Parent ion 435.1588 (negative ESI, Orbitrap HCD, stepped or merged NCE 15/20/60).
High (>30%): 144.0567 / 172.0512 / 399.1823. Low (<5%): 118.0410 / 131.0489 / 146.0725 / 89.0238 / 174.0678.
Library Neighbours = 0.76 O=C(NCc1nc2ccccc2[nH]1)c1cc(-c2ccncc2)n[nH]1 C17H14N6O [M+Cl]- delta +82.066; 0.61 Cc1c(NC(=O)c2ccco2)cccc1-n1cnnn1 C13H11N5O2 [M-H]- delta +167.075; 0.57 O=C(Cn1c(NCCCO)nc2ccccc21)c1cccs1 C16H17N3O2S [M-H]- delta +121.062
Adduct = [M+Cl]-
Formula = C24H24N4O2
Smiles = O=C(CCc1nc2ncccc2[nH]1)N(Cc1ccccc1)CC(O)c1ccccc1
